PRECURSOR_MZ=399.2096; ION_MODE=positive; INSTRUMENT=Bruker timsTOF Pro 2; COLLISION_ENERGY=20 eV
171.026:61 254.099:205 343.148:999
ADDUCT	[M+H]+
NEUTRAL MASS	398.2017
CANDIDATE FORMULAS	C15H34N4O4S2 (+0.4 ppm), C20H28F2N2O4 (+1.5 ppm), C25H31ClO2 (+2.7 ppm), C16H30N8S2 (-2.9 ppm); 82 CHNOPSFCl formulas within 10 ppm
FORMULA	C20H28F2N2O4
SMILES	CN(CC(=O)OC(C)(C)C)C1CCN(C(=O)c2ccc(OC(F)F)cc2)CC1
